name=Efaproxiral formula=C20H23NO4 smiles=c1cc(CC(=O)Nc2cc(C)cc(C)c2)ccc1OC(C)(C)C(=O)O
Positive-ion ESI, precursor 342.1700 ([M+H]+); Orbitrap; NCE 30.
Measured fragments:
mz           Relative     label
256.1333     100          C16H18NO2+
122.0963     46           C8H12N+
296.1647     18           C19H22NO2+
107.0491     7            C7H7O+
87.0439      5            C4H7O2+
69.0334      4            C4H5O+
59.0491      3            C3H7O+
342.1698     3            C20H24NO4+
147.0802     3            C10H11O+
